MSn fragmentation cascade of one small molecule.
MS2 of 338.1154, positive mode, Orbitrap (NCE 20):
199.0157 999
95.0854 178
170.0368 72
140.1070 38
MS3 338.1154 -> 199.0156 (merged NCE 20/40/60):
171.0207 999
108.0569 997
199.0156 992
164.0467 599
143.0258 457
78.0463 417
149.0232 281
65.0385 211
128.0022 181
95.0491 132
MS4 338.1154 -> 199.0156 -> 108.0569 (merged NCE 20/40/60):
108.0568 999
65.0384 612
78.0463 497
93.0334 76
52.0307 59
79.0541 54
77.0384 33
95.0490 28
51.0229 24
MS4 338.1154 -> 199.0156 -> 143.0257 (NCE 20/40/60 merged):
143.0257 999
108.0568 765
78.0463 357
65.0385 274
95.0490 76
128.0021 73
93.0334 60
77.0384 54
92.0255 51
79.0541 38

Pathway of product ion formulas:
C17H21ClNO4+ -(C8H13NO)-> C9H8ClO3+ -(C2ClO2)-> C7H8O+
C17H21ClNO4+ -(C8H13NO)-> C9H8ClO3+ -(C2O2)-> C7H8ClO+
{"adduct": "[M+H]+", "formula": "C17H20ClNO4", "smiles": "COc1ccc(C(NC(=O)CC2=CCCCC2)C(=O)O)cc1Cl"}
